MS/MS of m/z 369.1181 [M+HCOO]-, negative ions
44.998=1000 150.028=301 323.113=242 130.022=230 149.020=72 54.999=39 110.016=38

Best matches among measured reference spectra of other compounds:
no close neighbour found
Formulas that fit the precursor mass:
C15H15F3N4O (+0.3 ppm), C14H22F2O4S (-2.4 ppm), C10H13FN10O2 (-2.5 ppm), C16H20O7 (-3.1 ppm), C12H25ClN4S2 (-3.1 ppm); 27 CHNOPSFCl formulas within 5 ppm
Formula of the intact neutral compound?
C15H15F3N4O
Main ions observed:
323.113 C15H14F3N4O-; 150.028 C4H3F3N3-; 130.022 C4H2F2N3-
What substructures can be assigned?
amide, benzene ring, pyrazole, trifluoromethyl
Deduced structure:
Nc1cn(Cc2ccc(C(=O)NC3CC3)cc2)nc1C(F)(F)F
Instrument:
Orbitrap ID-X, MSn scans merged into one pseudo-MS2
Which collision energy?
merged NCE 15/20/40/60
